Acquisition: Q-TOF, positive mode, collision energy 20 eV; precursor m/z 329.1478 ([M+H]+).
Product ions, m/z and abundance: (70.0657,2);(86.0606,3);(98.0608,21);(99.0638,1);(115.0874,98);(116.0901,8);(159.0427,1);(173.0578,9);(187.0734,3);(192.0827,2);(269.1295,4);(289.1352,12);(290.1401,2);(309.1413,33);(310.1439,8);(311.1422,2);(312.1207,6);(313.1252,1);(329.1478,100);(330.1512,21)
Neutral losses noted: FH (hydrogen fluoride) to 309.1413. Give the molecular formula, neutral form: C16H19F3N2O2. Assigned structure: CC(CC(=O)N1CCC(C(N)=O)C1)c1ccc(C(F)(F)F)cc1.
